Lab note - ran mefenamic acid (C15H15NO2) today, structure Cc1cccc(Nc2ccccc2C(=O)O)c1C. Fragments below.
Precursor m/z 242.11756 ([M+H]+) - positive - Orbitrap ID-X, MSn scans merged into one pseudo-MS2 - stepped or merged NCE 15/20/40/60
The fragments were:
High (over 30%): 224.10673; 209.08336; 180.08067. Mid (5 to 30%): 208.07562; 179.07288; 152.06190; 178.06509; 242.11682.
